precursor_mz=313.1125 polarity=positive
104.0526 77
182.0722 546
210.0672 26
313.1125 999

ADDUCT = [M+H]+
CANDIDATE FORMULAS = C13H17FN4O2S (-1.3 ppm), C13H14F6N2 (-2.9 ppm), C8H17F5N4OS (+2.9 ppm); 24 CHNOPSFCl formulas within 5 ppm
FORMULA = C13H17FN4O2S
SMILES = O=C(C1CN(c2ncc(F)cn2)CCO1)N1CCSCC1
INSTRUMENT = Orbitrap ID-X
COLLISION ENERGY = NCE 20%
